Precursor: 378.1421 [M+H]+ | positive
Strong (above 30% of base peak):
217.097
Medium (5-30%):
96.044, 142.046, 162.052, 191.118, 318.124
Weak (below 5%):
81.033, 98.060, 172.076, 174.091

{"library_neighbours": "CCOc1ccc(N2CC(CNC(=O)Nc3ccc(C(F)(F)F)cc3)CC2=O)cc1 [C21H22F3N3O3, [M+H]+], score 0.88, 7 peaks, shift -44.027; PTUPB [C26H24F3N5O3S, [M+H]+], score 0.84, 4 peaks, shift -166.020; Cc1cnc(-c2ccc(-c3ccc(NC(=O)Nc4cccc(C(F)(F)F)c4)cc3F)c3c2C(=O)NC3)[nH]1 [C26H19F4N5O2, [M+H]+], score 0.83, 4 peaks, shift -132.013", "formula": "C19H18F3N3O2", "groups": "lactam; urea; benzene ring; trifluoromethyl", "smiles": "O=C(NCC1CC(=O)N(c2ccccc2)C1)Nc1ccccc1C(F)(F)F", "instrument": "Orbitrap ID-X", "collision_energy": "NCE 30%"}
